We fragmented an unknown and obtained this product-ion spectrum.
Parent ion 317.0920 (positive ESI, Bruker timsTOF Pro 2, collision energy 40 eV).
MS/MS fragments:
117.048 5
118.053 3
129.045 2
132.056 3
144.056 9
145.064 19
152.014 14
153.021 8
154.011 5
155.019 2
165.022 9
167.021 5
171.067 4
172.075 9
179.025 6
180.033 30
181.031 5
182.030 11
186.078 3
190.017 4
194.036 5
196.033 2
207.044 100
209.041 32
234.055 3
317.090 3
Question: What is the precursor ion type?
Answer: [M+H]+
Question: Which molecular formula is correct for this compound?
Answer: C14H13ClN6O
Question: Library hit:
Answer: 3-chloro-N-[(5-cyclopropyl-1,2,4-oxadiazol-3-yl)methyl]-4-(1H-1,2,4-triazol-1-yl)aniline
Question: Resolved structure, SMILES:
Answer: Clc1cc(NCc2noc(C3CC3)n2)ccc1-n1cncn1
